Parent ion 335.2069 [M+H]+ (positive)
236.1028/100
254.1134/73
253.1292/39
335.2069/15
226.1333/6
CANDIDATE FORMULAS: C11H27N8O2P (+0.5 ppm), C12H26F4N4O2 (+1.3 ppm), C17H26N4O3 (-2.6 ppm), C17H29ClF2N2 (+2.7 ppm); 11 CHNOPSFCl formulas within 5 ppm
FORMULA: C17H26N4O3
PRECURSOR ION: C17H27N4O3+
SMILES: Cc1cc(C(=O)N2CCOCC2)nn1CC(=O)NC1CCCCC1
INSTRUMENT: Orbitrap ID-X
COLLISION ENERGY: NCE 30%
